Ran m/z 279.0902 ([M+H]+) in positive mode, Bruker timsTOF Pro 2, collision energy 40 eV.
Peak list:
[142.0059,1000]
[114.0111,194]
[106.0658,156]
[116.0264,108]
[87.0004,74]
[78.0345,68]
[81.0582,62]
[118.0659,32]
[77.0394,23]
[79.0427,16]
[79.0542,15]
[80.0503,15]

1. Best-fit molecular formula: C14H15ClN2O2
2. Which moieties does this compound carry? amide; alcohol; benzene ring; aryl chloride
3. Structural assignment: Cn1cc(Cl)cc1C(=O)Nc1ccc(CCO)cc1
